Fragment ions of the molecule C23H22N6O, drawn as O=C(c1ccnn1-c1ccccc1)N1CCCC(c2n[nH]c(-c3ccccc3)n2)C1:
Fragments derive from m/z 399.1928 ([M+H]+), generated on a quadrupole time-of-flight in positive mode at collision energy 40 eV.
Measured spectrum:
116.050 2
171.056 100 C10H7N2O+
212.119 8 C13H14N3+
238.098 2 C14H12N3O+
255.125 17 C14H15N4O+
399.193 3 C23H23N6O+
